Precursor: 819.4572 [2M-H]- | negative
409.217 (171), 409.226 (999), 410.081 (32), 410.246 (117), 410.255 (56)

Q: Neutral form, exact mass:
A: 410.2318
Q: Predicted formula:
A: C23H30N4O3
Q: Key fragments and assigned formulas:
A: 409.226 C23H29N4O3-
Q: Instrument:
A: Bruker timsTOF Pro 2
Q: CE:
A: 20 eV
Q: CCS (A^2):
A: 281.3
